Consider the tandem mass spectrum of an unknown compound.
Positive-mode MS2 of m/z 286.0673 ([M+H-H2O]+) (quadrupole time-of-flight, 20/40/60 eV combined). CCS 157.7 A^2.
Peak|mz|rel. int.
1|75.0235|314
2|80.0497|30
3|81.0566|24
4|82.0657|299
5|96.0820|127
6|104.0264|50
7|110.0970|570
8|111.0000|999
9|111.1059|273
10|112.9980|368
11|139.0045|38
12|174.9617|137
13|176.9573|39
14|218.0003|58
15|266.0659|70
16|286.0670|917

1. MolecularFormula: C13H18ClNO3S
2. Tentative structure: CC(O)C1CCCCN1S(=O)(=O)c1cccc(Cl)c1
